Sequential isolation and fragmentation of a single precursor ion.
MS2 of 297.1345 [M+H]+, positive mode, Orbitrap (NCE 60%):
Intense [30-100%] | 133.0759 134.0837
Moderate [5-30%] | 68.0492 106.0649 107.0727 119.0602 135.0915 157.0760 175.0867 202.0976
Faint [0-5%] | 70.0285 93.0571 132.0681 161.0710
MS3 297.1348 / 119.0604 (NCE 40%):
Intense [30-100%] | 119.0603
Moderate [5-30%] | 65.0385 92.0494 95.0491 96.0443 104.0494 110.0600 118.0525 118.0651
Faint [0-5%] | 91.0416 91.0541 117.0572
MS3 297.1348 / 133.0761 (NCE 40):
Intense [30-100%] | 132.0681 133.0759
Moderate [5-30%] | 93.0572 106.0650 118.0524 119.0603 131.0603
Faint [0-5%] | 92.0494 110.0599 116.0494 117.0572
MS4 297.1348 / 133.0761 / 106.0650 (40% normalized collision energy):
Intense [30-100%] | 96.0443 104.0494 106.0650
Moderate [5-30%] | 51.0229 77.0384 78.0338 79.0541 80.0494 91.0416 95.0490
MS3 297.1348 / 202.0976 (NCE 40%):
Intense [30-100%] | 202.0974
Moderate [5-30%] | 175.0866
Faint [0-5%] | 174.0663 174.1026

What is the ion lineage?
C16H17N4O2+, minus C9H10N2O2 gives C7H7N2+
C16H17N4O2+, minus C8H8N2O2 gives C8H9N2+, minus CHN gives C7H8N+
C16H17N4O2+, minus C5H5NO gives C11H12N3O+
Formula: C16H16N4O2
Smiles: O=C(c1cc(=O)[nH]c(C2CC2)n1)N1CCCc2ncccc21
